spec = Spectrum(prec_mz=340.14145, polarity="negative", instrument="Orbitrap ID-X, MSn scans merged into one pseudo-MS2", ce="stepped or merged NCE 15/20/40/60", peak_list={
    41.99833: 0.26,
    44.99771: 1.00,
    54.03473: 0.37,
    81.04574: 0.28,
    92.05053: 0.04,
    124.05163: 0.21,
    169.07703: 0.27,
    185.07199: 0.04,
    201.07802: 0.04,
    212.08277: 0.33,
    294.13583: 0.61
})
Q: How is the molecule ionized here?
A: [M+HCOO]-
Q: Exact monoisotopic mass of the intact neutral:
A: 295.1433
Q: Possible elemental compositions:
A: C16H17N5O (-0.2 ppm), C8H18F5N5O (+0.3 ppm), C8H21N7O3S (+2.0 ppm), C13H26FNOS2 (-2.5 ppm), C15H21NO5 (+4.3 ppm); 10 CHNOPSFCl formulas within 5 ppm
Q: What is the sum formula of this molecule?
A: C16H17N5O
Q: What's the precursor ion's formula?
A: C17H18N5O3-
Q: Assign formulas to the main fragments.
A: 294.13583 C16H16N5O-, 212.08277 C12H10N3O-, 169.07703 C11H9N2-, 81.04574 C4H5N2-, 54.03473 C3H4N-
Q: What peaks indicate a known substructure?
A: 41.99833 = cyanate
Q: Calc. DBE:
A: 11
Q: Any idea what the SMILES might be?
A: Cn1nccc1C(=O)NCCc1cnn(-c2ccccc2)c1
